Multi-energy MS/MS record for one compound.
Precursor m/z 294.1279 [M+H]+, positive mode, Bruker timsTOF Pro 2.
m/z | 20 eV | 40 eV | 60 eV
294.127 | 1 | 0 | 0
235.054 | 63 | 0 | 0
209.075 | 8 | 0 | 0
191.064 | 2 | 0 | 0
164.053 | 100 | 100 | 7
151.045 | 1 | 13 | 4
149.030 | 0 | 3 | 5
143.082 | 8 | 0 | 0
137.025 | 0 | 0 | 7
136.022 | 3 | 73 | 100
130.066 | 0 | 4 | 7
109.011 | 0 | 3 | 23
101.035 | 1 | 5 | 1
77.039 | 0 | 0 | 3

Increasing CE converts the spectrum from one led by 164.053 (C9H10NS+) to one led by 136.022 (C7H6NS+).
Q: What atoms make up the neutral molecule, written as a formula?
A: C14H19N3O2S
Q: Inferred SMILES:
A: CC(C)NC(=O)NC(=O)CN1CCSc2ccccc21
Q: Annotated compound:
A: 1-[2-(3,4-dihydro-2H-1,4-benzothiazin-4-yl)acetyl]-3-(propan-2-yl)urea
